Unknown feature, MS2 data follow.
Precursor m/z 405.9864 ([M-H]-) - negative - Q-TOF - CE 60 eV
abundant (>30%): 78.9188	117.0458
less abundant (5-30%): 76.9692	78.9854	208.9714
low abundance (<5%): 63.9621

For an [M-H]- ion, the uncharged species has mass 405.9864 + 1.0073 = 406.9937 Da.
Allowing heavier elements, C16H14BrN3O3S fits at -0.6 ppm (RDBE 11).
Fragment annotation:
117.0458 C7H5N2-, loss of C9H8BrNO3S
78.9854 CH3O2S-, loss of C15H10BrN3O
78.9188 Br-, loss of C16H13N3O3S; bromide
76.9692 CHO2S-, loss of C15H12BrN3O
63.9621 O2S-, loss of C16H13BrN3O
Fragments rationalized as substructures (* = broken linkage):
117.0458 *c1nc(*)n2ccccc12
78.9854 *S(C)(=O)=O
76.9692 *S(C)(=O)=O
Verdict: N-(4-bromo-3-methylphenyl)-3-methanesulfonylimidazo[1,5-a]pyridine-1-carboxamide, formula C16H14BrN3O3S, SMILES Cc1cc(NC(=O)c2nc(S(C)(=O)=O)n3ccccc23)ccc1Br.
Isomers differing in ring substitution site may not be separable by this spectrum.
